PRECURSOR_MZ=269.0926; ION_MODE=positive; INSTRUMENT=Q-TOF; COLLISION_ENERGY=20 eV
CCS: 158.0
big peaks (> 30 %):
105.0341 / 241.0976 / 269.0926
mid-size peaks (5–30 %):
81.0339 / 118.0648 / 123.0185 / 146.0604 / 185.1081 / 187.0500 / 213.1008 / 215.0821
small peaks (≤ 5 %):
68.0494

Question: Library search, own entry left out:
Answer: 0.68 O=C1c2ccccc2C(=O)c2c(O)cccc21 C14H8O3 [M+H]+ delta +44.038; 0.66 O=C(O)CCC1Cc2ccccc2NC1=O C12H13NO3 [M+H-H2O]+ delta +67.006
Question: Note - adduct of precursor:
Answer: [M+H-NH3]+
Question: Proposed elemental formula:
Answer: C15H15N3O3
Question: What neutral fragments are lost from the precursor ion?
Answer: CO (carbon monoxide) to 241.0976
Question: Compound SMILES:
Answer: NC(=O)C1CCC1C(=O)Nc1cc(-c2ccccc2)on1
Question: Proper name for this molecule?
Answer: N1-(5-phenyl-1,2-oxazol-3-yl)cyclobutane-1,2-dicarboxamide
